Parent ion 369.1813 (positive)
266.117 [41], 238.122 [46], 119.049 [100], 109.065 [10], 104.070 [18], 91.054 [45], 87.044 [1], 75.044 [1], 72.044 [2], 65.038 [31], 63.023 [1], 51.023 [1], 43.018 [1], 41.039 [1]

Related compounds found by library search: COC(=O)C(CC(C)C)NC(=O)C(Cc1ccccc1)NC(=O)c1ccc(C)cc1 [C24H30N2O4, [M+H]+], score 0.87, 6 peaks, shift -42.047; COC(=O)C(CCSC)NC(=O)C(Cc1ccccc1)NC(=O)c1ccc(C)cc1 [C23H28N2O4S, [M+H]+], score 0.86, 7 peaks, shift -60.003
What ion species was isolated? [M+H]+
What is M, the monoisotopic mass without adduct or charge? 368.1736
Which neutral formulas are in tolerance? C21H24N2O4 (+1.1 ppm), C18H31ClF2OS (-3.3 ppm), C19H29O5P (-3.4 ppm); 30 CHNOPSFCl formulas within 5 ppm
Neutral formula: C21H24N2O4
Diagnostic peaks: 91.054 = benzyl/tropylium
Compound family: Organic acids and derivatives > Peptidomimetics > Hybrid peptides
Structure, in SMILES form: COC(=O)CCNC(=O)C(Cc1ccccc1)NC(=O)c1ccc(C)cc1
MS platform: Orbitrap ID-X, MSn scans merged into one pseudo-MS2
Which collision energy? NCE 15/20/40/60 merged
